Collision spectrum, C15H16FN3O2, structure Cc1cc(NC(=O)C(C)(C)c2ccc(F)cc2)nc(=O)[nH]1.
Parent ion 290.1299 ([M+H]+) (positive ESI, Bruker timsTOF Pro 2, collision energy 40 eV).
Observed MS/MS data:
83.0296 2
97.0453 3 C6H6F+
108.0564 2
109.0451 100 C7H6F+
126.0667 23 C5H8N3O+
137.0768 100 C9H10F+
Ion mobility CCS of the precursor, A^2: 169.2
